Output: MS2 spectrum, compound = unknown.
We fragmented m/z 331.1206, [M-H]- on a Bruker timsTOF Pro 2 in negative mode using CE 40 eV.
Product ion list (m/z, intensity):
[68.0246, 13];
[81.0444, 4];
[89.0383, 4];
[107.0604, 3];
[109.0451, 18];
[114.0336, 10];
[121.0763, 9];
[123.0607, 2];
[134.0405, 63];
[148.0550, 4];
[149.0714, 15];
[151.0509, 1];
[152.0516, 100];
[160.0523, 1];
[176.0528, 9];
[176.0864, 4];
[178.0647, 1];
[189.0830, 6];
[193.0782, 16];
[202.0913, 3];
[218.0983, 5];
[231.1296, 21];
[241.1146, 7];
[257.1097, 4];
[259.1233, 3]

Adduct [M-H]- -> M = 331.1206 + 1.0073 = 332.1279 Da
Of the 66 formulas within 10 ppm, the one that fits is C16H17FN4O3 (-1.8 ppm, RDBE 10).
How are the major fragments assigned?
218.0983 C13H13FNO-, loss of C3H3N3O2
176.0528 C10H7FNO-, loss of C6H9N3O2
152.0516 C8H7FNO-, loss of C8H9N3O2
149.0714 C8H9N2O-, loss of C8H7FN2O2
134.0405 C8H5FN-, loss of C8H11N3O3
121.0763 C7H9N2-, loss of C9H7FN2O3
114.0336 C8H4N-, loss of C8H12FN3O3
109.0451 C7H6F-, loss of C9H10N4O3
68.0246 C2H2N3-, loss of C14H14FNO3
The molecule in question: (3R,4S)-3-(3-fluoro-4-methylbenzamido)-4-(1H-1,2,3-triazol-1-yl)cyclopentane-1-carboxylic acid (C16H17FN4O3), SMILES Cc1ccc(C(=O)NC2CC(C(=O)O)CC2n2ccnn2)cc1F.
